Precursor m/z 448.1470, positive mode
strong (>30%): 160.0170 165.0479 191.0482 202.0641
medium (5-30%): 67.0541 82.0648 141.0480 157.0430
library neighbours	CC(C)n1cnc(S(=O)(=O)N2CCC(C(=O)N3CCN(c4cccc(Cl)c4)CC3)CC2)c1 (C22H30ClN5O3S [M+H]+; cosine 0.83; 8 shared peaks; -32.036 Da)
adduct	[M+H]+
formula	C20H25N5O3S2
fragments	202.0641 C7H12N3O2S+, 191.0482 C6H11N2O3S+, 165.0479 C8H9N2S+, 160.0170 C4H6N3O2S+, 157.0430 C6H9N2OS+, 82.0648 C5H8N+, 67.0541 C5H7+
name	N-(6-METHYL-1,3-BENZOTHIAZOL-2-YL)-1-{[1-(PROPAN-2-YL)-1H-IMIDAZOL-4-YL]SULFONYL}PIPERIDINE-4-CARBOXAMIDE
smiles	Cc1ccc2nc(NC(=O)C3CCN(S(=O)(=O)c4cn(C(C)C)cn4)CC3)sc2c1
instrument	Orbitrap ID-X
collision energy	60% (normalized)
